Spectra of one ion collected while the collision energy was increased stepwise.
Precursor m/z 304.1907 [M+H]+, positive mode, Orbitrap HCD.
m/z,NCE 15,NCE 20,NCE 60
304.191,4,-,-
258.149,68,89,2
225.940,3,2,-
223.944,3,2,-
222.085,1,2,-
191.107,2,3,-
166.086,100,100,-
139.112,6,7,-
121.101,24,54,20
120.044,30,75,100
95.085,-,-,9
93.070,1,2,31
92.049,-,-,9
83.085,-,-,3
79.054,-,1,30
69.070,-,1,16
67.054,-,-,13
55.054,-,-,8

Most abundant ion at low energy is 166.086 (C9H12NO2+); at high energy it is 120.044 (C7H6NO+).
{"fragments": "258.149 C16H20NO2+; 166.086 C9H12NO2+; 121.101 C9H13+; 120.044 C7H6NO+; 93.070 C7H9+; 79.054 C6H7+; 69.070 C5H9+; 67.054 C5H7+", "formula": "C18H25NO3", "smiles": "CCOC(=O)c1ccccc1NC(=O)CCC1CCCCC1"}
